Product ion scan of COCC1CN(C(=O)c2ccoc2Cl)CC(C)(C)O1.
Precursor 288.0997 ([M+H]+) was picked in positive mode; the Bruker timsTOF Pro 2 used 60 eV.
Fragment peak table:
(128.974,1.000) C5H2ClO2+
(114.994,0.030)
(100.979,0.125) C4H2ClO+
(87.000,0.034) C4H4Cl+
(86.964,0.581)
(72.985,0.449) C3H2Cl+
Collision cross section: 158.5
